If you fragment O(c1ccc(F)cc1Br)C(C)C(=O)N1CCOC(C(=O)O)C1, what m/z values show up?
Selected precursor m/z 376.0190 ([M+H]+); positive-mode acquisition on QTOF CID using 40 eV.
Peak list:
#MZ  RA
138.0480  100
216.9661  82
86.0611  81
158.0820  50
142.0870  47
132.0666  24
112.0770  21
141.0789  17
130.0506  15
131.0586  15
100.0404  13
95.0379  8
110.0533  8
187.0849  8
113.0479  6
137.0408  5
109.0451  4
112.0408  4
140.0716  4
88.0401  3
Ion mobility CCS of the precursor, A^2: 169.6
